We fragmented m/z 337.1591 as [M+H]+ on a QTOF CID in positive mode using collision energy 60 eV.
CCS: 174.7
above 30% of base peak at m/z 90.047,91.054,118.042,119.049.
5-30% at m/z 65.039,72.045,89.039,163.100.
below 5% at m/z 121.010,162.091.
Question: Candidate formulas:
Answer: C12H19F3N6O2 (-1.0 ppm), C17H24N2O3S (+3.2 ppm), C15H26FO5P (+4.9 ppm); 49 CHNOPSFCl formulas within 10 ppm
Question: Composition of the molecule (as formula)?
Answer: C17H24N2O3S
Question: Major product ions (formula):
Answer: 119.049 C8H7O+; 91.054 C7H7+; 90.047 C7H6+
Question: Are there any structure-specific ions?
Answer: 91.054 = benzyl/tropylium
Question: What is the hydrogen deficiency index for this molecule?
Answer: 7
Question: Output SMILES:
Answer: CN(C)C(=O)c1cccc(CS(=O)CC(=O)NC2CCCC2)c1
